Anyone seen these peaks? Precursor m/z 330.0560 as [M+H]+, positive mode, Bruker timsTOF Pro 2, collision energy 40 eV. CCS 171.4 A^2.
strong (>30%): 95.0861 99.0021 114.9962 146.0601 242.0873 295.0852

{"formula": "C14H16ClNO4S", "name": "rac-4-{[(1R,6S)-bicyclo[4.1.0]heptan-2-yl]sulfamoyl}-3-chlorobenzoic acid", "smiles": "O=C(O)c1ccc(S(=O)(=O)NC2CCCC3CC32)c(Cl)c1"}
